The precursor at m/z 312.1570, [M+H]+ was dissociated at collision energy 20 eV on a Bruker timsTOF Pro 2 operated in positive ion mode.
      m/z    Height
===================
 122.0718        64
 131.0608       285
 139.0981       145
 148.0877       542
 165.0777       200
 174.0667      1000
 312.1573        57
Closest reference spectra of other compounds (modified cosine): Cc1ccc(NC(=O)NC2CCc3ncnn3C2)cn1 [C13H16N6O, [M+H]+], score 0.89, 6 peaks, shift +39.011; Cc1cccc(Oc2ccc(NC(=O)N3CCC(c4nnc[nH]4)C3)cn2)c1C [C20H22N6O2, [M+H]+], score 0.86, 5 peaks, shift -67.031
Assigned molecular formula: C15H17N7O
Annotated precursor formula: C15H18N7O+
Q: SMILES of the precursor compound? O=C(NCCNc1ncccn1)NCc1cn2ccccc2n1
Identify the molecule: 3-({imidazo[1,2-a]pyridin-2-yl}methyl)-1-{2-[(pyrimidin-2-yl)amino]ethyl}urea
